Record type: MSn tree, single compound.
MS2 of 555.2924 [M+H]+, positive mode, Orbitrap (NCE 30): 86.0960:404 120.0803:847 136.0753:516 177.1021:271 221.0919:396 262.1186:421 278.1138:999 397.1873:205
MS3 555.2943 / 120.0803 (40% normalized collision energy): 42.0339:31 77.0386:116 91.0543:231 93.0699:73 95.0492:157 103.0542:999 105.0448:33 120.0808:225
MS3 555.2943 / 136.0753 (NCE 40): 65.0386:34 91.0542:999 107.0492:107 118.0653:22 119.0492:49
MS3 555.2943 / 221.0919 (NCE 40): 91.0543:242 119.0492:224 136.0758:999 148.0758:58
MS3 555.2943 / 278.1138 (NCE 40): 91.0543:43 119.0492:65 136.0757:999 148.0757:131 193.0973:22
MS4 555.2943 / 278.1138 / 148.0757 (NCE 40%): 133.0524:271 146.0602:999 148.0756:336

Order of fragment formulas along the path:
C28H39N6O6+, minus C20H29N5O6 gives C8H10N+
C28H39N6O6+, minus C20H29N5O5 gives C8H10NO+
C28H39N6O6+, minus C17H26N4O3 gives C11H13N2O3+
C28H39N6O6+, minus C15H23N3O2 gives C13H16N3O4+, minus C4H6N2O3 gives C9H10NO+
Q: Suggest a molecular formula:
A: C28H38N6O6
Q: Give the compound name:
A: Leu-Enkephalin amide
Q: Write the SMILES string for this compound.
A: CC(C)CC(NC(=O)C(Cc1ccccc1)NC(=O)CNC(=O)CNC(=O)C(N)Cc1ccc(O)cc1)C(N)=O
